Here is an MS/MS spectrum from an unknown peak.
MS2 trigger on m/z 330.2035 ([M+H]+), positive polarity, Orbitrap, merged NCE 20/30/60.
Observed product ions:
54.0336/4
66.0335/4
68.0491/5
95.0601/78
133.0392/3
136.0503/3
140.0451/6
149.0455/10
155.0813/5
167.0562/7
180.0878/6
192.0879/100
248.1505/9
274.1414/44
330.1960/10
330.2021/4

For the [M+H]+ case the neutral comes to 330.2035 - 1.0073 = 329.1962 Da.
Formula: C16H23N7O, -0.6 ppm, RDBE 9 (one of 10 candidates at 5 ppm).
Fragments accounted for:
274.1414 C12H16N7O+, loss of butene (C4H8)
248.1505 C12H18N5O+, loss of C4H6N2
192.0879 C8H10N5O+, loss of C8H14N2
149.0455 C6H5N4O+, loss of C10H19N3
95.0601 C5H7N2+, loss of C11H17N5O
Substructures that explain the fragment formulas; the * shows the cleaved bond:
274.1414 *n1ncc2c(OC)nc(N(C)Cc3cnn(C)c3)nc21
248.1505 *CN(C)c1nc(OC)c2cnn(C(C)(C)C)c2n1
192.0879 *CN(C)c1nc(OC)c2cnn(*)c2n1
149.0455 *c1nc(OC)c2cnn(*)c2n1
Our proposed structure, COc1nc(N(C)Cc2cnn(C)c2)nc2c1cnn2C(C)(C)C, matches the formula C16H23N7O.
